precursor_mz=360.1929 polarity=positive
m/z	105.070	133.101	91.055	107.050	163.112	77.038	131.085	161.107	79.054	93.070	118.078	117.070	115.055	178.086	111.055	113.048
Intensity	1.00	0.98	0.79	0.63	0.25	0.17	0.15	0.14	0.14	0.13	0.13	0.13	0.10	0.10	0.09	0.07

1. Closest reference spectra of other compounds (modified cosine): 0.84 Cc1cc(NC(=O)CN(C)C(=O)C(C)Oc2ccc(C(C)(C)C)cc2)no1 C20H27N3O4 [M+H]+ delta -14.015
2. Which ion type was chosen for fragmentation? [M+H]+
3. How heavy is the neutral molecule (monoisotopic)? 359.1845
4. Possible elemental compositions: C10H27FN7O4P (+2.8 ppm), C19H25N3O4 (+3.1 ppm), C13H26N7O3P (+6.0 ppm), C24H25NO2 (-8.1 ppm), C13H30ClN3O6 (+9.2 ppm); 50 CHNOPSFCl formulas within 10 ppm
5. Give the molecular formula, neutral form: C19H25N3O4
6. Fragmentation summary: 163.112 C11H15O+, 133.101 C10H13+, 107.050 C7H7O+, 105.070 C8H9+, 91.055 C7H7+
7. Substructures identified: amide, benzene ring
8. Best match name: 2-(4-tert-butylphenoxy)-N-methyl-N-{[(5-methyl-1,2-oxazol-3-yl)carbamoyl]methyl}acetamide
9. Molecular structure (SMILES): Cc1cc(NC(=O)CN(C)C(=O)COc2ccc(C(C)(C)C)cc2)no1
10. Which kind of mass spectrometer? Bruker timsTOF Pro 2
11. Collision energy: 60 eV
12. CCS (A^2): 185.2
